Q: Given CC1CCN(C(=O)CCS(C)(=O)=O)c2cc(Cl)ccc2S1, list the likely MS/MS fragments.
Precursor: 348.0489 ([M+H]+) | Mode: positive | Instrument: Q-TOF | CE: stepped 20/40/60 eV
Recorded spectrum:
mz,intensity
73.0292,24
117.0019,5
128.0267,13
135.0117,42
136.0224,4
137.0303,8
157.9834,6
169.9816,2
171.9992,36
214.0460,100
268.0568,19
348.0507,67
